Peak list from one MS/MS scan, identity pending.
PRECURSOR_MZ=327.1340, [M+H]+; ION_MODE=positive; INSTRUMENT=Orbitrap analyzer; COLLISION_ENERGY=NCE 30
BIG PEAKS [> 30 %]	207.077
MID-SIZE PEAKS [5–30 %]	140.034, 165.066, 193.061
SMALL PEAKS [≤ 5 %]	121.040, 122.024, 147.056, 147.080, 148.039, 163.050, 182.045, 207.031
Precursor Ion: C18H19N2O4+
Formula: C18H18N2O4
Rdbe: 11
Groups: ester; amide; methoxy; benzene ring; pyridine
Smiles: N1(C(=O)c2cccc(C(=O)OC)n2)CCOc2ccccc2C1C
